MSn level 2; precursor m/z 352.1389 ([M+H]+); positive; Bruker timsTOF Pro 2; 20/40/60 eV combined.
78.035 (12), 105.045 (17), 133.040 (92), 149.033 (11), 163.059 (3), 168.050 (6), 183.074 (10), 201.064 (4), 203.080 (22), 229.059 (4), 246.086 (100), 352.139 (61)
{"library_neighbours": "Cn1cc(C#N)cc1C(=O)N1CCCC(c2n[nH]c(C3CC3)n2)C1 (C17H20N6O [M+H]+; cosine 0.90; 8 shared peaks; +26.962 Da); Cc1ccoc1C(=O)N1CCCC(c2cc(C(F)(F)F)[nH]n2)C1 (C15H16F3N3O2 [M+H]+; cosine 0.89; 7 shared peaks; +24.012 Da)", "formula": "C16H16F3N5O", "fragments": "246.086 C10H11F3N3O+, 229.059 C10H8F3N2O+, 203.080 C9H10F3N2+, 201.064 C9H8F3N2+, 149.033 C5H4F3N2+, 133.040 C7H5N2O+, 105.045 C6H5N2+", "rdbe": "10", "groups": "amide, nitrile, piperidine, imidazole, trifluoromethyl", "smiles": "Cn1cc(C#N)cc1C(=O)N1CCCC(c2ncc(C(F)(F)F)[nH]2)C1"}
